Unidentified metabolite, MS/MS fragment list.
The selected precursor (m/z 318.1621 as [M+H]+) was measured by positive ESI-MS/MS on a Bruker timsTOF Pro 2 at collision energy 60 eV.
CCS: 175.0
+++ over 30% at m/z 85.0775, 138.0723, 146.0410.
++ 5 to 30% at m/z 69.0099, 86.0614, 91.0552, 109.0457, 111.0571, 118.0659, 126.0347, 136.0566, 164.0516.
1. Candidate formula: C17H20FN3O2
2. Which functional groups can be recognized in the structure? amide; benzene ring; aryl fluoride
3. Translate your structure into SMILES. CCCc1noc(CCCC(=O)N2CCc3ccc(F)cc32)n1
